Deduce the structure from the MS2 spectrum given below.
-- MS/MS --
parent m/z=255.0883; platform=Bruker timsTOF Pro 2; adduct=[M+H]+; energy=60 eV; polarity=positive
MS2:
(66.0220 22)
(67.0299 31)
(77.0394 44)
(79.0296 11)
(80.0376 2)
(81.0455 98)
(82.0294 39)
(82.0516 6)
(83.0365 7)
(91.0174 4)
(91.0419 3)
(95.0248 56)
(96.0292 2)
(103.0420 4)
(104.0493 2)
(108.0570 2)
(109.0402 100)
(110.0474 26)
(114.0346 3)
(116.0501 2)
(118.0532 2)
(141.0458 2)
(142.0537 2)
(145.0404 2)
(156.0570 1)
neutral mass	254.0804
precursor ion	C13H11N4O2+
fragments	109.0402 C5H5N2O+, 95.0248 C4H3N2O+, 81.0455 C4H5N2+, 77.0394 C6H5+, 67.0299 C3H3N2+
diagnostic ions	77.0394 = phenyl
formula	C13H10N4O2
rdbe	11
groups	methoxy; benzene ring
smiles	COc1cncc(-c2nc(-c3ccccc3)no2)n1
name	2-methoxy-6-(3-phenyl-1,2,4-oxadiazol-5-yl)pyrazine
